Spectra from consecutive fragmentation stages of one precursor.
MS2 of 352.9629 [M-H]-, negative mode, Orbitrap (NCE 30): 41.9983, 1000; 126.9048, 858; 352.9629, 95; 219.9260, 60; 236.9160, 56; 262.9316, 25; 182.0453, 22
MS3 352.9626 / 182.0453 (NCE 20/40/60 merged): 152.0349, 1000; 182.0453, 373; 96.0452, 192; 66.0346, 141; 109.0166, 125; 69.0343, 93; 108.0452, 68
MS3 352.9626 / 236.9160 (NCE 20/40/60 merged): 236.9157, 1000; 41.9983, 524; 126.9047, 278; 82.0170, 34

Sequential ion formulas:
C9H10IN2O5-, minus CH2INO gives C8H8NO4-
C9H10IN2O5-, minus C5H8O3 gives C4H2IN2O2-
{"formula": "C9H11IN2O5", "class": "Pyrimidine nucleosides / Pyrimidine 2-deoxyribonucleosides", "smiles": "O=c1[nH]c(=O)n(C2CC(O)C(CO)O2)cc1I", "name": "idoxuridine"}
